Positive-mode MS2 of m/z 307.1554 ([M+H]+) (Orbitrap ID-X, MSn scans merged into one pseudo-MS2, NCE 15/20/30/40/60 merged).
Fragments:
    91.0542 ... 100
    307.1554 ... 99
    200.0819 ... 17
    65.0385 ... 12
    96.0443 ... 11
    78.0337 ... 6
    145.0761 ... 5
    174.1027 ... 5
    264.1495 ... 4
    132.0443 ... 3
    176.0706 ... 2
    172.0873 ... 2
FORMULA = C18H18N4O
SMILES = c1ccnc(-n2ncc(C(=O)NCc3ccccc3)c2CC)c1
